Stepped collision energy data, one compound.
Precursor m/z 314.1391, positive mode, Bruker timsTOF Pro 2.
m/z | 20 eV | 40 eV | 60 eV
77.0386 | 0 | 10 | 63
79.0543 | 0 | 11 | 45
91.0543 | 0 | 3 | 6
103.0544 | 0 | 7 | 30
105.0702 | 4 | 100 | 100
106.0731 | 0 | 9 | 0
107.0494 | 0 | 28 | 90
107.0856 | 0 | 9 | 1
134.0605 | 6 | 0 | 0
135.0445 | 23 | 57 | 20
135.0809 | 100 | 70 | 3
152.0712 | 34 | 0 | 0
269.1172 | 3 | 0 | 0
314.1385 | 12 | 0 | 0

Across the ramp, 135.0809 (C9H11O+) is the base peak at the low end and 105.0702 (C8H9+) at the high end.
Adduct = [M+H]+
Fragments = 152.0712 C8H10NO2+, 135.0809 C9H11O+, 135.0445 C8H7O2+, 107.0494 C7H7O+, 105.0702 C8H9+, 103.0544 C8H7+, 79.0543 C6H7+, 77.0386 C6H5+
Formula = C18H19NO4
Smiles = COc1ccc(C)cc1CC(=O)NCc1ccc(C(=O)O)cc1
Name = 4-{[2-(2-methoxy-5-methylphenyl)acetamido]methyl}benzoic acid
